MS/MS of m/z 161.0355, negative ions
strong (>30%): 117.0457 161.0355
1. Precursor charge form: [M-H]-
2. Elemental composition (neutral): C8H6N2O2
3. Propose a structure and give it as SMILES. O=C(O)c1ccc2nc[nH]c2c1
4. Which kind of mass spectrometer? Orbitrap ID-X
5. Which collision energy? 20% (normalized)
